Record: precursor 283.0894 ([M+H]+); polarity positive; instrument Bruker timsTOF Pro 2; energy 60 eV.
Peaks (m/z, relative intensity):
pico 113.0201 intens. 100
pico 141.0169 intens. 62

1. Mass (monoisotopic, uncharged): 282.0816
2. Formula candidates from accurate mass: C5H14ClF3N6O2 (+0.8 ppm), C13H12F2N2O3 (+1.9 ppm), C9H11FN8S (+3.5 ppm), C8H13ClF2N6O (+4.9 ppm), C10H19ClN2O3S (+5.8 ppm); 35 CHNOPSFCl formulas within 10 ppm
3. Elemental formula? C13H12F2N2O3
4. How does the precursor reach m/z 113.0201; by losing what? C7H10N2O3
5. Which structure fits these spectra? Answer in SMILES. CCN(C(=O)c1ccc(F)cc1F)C1CC(=O)NC1=O
